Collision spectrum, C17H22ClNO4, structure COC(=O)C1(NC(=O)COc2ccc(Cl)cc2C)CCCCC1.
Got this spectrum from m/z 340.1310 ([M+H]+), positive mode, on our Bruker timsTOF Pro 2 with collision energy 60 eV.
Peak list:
[81.070:27]; [89.039:19];
[91.054:11]; [98.097:12];
[110.097:13]; [125.016:100];
[155.027:13]
